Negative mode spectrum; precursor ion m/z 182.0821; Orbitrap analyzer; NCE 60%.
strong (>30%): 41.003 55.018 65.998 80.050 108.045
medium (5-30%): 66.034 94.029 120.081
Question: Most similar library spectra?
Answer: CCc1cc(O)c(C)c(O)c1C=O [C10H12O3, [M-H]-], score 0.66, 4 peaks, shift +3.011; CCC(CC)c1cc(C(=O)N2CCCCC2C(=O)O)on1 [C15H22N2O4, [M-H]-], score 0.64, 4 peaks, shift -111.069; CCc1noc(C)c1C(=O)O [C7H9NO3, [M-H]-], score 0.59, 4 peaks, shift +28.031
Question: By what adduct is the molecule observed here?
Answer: [M-H]-
Question: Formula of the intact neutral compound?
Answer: C9H13NO3
Question: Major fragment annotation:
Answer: 120.081 C8H10N-, 108.045 C6H6NO-, 94.029 C5H4NO-, 80.050 C5H6N-, 66.034 C4H4N-, 55.018 C3H3O-, 41.003 C2HO-
Question: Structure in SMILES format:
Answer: Cc1noc(C)c1C(C)CC(=O)O
